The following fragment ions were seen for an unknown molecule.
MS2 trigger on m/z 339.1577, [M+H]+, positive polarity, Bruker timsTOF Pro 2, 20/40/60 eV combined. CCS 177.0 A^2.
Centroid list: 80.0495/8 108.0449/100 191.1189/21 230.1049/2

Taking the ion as [M+H]+, the neutral mass is 339.1577 - 1.0073 = 338.1504 Da.
formula_candidates=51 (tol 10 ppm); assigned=C17H18N6O2; error=+3.8 ppm; rdbe=12
Which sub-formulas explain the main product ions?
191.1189 C11H15N2O+, loss of C6H4N4O
108.0449 C6H6NO+, loss of C11H13N5O
80.0495 C5H6N+, loss of C12H13N5O2
Cleavage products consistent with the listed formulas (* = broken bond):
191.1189 *C1CCCCN1C(=O)c1cccn1C
108.0449 *C(=O)c1cccn1C
80.0495 *c1cccn1C
The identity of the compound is Cn1cccc1C(=O)N1CCCCC1c1nc(-c2ncccn2)no1, formula C17H18N6O2.
